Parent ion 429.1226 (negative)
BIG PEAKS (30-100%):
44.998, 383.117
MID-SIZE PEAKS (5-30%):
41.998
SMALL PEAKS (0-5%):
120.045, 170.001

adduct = [M+HCOO]-
formula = C21H21ClN2O3
fragments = 383.117 C21H20ClN2O3-, 170.001 C7H5ClNO2-, 120.045 C7H6NO-, 41.998 CNO-
neutral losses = CH2O2 (formic acid from the adduct) to 383.117
smiles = COc1cc(Cl)ccc1C(=O)N1CC2CC(NC(=O)c3ccccc3)C1C2
instrument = Orbitrap ID-X
collision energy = merged NCE 15/20/60
